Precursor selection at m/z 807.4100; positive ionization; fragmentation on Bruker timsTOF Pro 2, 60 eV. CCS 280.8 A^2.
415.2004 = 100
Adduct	[2M+Na]+
Neutral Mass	392.2100
Formula	C24H28N2O3
